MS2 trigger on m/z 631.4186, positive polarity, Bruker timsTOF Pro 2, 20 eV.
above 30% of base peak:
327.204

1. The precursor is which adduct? [2M+Na]+
2. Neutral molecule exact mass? 304.2151
3. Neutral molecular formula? C18H28N2O2
4. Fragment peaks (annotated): 327.204 C18H28N2NaO2+
